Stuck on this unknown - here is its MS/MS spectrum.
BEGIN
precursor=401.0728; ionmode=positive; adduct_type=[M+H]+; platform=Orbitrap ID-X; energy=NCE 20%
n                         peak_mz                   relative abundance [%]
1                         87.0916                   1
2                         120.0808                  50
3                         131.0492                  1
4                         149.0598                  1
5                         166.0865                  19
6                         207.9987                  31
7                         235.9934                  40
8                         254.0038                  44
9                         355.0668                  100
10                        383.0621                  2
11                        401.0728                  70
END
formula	C20H17ClN2O3S
smiles	O=C(Cc1csc(-c2ccc(Cl)cc2)n1)NC(Cc1ccccc1)C(=O)O
